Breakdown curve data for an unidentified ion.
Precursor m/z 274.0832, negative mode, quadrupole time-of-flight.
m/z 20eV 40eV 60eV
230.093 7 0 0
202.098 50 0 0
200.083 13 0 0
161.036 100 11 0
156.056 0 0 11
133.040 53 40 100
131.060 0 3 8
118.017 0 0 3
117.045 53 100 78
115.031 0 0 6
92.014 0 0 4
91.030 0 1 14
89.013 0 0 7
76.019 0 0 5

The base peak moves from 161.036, C8H5N2O2-, at the lowest energy to 133.040, C7H5N2O-, at the highest.
{"adduct": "[M-H]-", "fragments": "202.098 C11H12N3O-; 200.083 C11H10N3O-; 161.036 C8H5N2O2-; 156.056 C9H6N3-; 133.040 C7H5N2O-; 117.045 C7H5N2-", "formula": "C13H13N3O4", "smiles": "Cc1nc(C(=O)N2CCOCC2C(=O)O)ccc1C#N"}
